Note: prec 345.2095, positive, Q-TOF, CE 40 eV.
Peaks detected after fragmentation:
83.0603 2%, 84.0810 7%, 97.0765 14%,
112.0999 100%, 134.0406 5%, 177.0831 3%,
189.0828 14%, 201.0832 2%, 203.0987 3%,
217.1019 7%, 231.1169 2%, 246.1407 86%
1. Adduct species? [M+H]+
2. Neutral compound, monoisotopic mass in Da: 344.2012
3. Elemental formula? C19H25FN4O
4. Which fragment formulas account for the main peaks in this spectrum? 246.1407 C14H17FN3+, 189.0828 C11H10FN2+, 112.0999 C6H12N2+
5. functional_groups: amide, tertiary amine, nitrile, benzene ring, piperazine, pyrrolidine, aryl fluoride
6. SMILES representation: CC(C(=O)N1CCCC1)N1CCN(Cc2cc(F)ccc2C#N)CC1
